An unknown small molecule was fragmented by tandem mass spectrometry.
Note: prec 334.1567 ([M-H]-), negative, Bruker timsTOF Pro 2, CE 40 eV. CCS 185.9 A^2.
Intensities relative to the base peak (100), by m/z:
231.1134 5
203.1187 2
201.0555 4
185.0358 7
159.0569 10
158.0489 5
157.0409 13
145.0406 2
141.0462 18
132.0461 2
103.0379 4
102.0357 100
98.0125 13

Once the [M-H]- adduct is accounted for, M = 334.1567 + 1.0073 = 335.1640 Da.
Within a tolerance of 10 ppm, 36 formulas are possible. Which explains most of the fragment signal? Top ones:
C11H23FN7O2P +1.5 ppm, 88%
C17H22FN3O3 -1.6 ppm, 98%
C20H21N3O2 +1.8 ppm, 98%
C15H22ClN7 +4.3 ppm, 88%
C17H25N3O2S -8.3 ppm, 98%
Rather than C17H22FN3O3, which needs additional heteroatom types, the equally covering C20H21N3O2 is selected (+1.8 ppm, RDBE 12).
Key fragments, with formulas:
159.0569 C9H7N2O-, loss of C11H13NO
157.0409 C9H5N2O-, loss of C11H15NO
141.0462 C9H5N2-, loss of C11H15NO2
102.0357 C7H4N-, loss of C13H16N2O2
98.0125 C3H2N2O2-, loss of C17H18N
The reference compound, Cc1cccc(C(C)(C)NC(=O)CNC(=O)c2ccc(C#N)cc2)c1, has the formula C20H21N3O2.
